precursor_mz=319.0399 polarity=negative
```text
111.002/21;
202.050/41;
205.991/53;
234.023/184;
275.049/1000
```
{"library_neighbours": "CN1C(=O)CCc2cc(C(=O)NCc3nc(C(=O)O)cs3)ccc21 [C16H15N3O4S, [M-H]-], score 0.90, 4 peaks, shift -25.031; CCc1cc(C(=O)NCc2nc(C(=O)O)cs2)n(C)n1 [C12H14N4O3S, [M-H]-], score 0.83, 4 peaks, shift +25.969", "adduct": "[M-H]-", "formula": "C14H12N2O5S", "smiles": "O=C(NCc1nc(C(=O)O)cs1)c1ccc2c(c1)OCCO2", "instrument": "Bruker timsTOF Pro 2", "collision_energy": "20 eV", "ccs": "186.4"}
